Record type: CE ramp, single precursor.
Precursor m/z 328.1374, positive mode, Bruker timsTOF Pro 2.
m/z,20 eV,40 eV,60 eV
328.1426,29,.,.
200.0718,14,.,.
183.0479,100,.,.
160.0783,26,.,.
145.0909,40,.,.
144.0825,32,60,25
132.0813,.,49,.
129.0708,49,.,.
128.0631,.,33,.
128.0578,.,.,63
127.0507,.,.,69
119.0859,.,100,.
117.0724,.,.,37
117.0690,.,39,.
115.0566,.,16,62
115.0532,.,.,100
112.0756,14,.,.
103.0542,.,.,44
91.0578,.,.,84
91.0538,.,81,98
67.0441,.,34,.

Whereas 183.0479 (C9H11O2S+) is the most intense fragment under gentle conditions, 115.0532 (C9H7+) prevails under harsh ones.
{"adduct": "[M+H-H2O]+", "fragments": "183.0479 C9H11O2S+, 132.0813 C9H10N+, 129.0708 C10H9+, 128.0631 C10H8+, 119.0859 C9H11+, 117.0690 C9H9+, 115.0532 C9H7+, 103.0542 C8H7+", "formula": "C19H23NO3S", "smiles": "CC(C)c1ccc(S(=O)(=O)N2CC(O)CC2c2ccccc2)cc1"}
